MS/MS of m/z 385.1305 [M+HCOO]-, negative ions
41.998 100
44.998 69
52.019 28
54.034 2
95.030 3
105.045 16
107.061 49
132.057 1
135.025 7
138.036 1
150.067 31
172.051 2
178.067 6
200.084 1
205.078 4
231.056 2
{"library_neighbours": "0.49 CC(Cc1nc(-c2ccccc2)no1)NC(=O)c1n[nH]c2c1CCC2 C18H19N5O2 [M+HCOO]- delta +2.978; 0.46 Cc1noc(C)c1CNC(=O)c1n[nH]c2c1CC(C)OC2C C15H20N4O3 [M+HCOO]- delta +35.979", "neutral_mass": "340.1336", "candidate_formulas": "C14H26Cl2N2O3 (+0.7 ppm), C13H26ClN2O4P (+1.3 ppm), C18H17FN4O2 (-3.7 ppm), C14H13FN10 (+4.2 ppm); 30 CHNOPSFCl formulas within 5 ppm", "formula": "C18H17FN4O2", "precursor_ion": "C19H18FN4O4-", "fragments": "205.078 C11H10FN2O-; 178.067 C10H9FNO-; 150.067 C7H8N3O-; 107.061 C6H7N2-; 105.045 C6H5N2-; 52.019 C3H2N-; 41.998 CNO-", "smiles": "O=C(NCCc1coc(-c2ccc(F)cc2)n1)c1n[nH]c2c1CCC2", "instrument": "Orbitrap ID-X", "collision_energy": "60% (normalized)"}
